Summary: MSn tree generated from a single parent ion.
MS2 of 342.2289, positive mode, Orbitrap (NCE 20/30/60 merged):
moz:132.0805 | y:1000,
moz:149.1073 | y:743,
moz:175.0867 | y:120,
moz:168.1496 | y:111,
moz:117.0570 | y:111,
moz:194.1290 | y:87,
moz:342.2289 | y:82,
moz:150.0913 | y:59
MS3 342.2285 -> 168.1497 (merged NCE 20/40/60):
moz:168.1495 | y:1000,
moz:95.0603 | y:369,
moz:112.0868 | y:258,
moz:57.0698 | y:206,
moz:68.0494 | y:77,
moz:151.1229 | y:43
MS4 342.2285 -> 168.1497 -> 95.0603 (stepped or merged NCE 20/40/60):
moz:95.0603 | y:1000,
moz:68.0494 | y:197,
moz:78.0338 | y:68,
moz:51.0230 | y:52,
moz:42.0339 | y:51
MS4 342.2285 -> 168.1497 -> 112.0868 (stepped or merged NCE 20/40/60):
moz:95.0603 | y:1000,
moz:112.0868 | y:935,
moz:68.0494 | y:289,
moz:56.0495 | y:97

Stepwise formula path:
C19H28N5O+ -(C10H10N2O)-> C9H18N3+ -(C4H11N)-> C5H7N2+
C19H28N5O+ -(C10H10N2O)-> C9H18N3+ -(C4H8)-> C5H10N3+
Identify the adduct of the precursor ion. [M+H]+. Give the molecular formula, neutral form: C19H27N5O. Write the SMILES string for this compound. CCc1c(NC(=O)NC2CCCc3cccnc32)cnn1CC(C)C.
